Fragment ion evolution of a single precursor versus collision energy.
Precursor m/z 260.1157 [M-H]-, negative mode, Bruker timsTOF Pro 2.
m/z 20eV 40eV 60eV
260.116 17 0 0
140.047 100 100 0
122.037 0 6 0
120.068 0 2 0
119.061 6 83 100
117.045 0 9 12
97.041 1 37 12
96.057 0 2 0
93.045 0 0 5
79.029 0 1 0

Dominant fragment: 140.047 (C5H6N3O2-) at low energy, 119.061 (C7H7N2-) at high energy.
fragments	140.047 C5H6N3O2-, 119.061 C7H7N2-, 117.045 C7H5N2-, 97.041 C4H5N2O-
formula	C12H15N5O2
smiles	Cn1cc(C(=O)NC2CCCc3cn[nH]c32)[nH]c1=O
